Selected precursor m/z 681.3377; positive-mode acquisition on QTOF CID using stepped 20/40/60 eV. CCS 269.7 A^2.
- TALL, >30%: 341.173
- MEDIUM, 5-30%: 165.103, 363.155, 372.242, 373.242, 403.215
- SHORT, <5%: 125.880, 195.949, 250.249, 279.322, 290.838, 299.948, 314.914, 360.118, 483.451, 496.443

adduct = [2M+H]+
formula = C17H20N6O2
smiles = CCC(C)n1nc(C(=O)Nc2nc3cc(C(N)=O)ccc3[nH]2)cc1C
